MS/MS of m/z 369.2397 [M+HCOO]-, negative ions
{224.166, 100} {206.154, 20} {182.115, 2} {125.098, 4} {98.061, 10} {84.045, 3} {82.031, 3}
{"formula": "C18H32N2O3", "precursor_ion": "C19H33N2O5-", "rdbe": "4", "groups": "amide, lactam, alcohol", "smiles": "CC(CC(=O)NCC1(O)CCCC(C)(C)C1)N1CCCCC1=O", "instrument": "Bruker timsTOF Pro 2", "collision_energy": "40 eV", "ccs": "192.1"}
